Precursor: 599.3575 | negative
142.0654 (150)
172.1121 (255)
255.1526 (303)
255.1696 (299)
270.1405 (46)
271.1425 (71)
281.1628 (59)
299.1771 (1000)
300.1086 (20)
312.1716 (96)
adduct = [2M-H]-
formula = C18H24N2O2
smiles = CC(O)C1(NC(=O)c2cc3cc(C(C)(C)C)ccc3[nH]2)CC1
instrument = Bruker timsTOF Pro 2
collision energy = 60 eV
ccs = 253.8
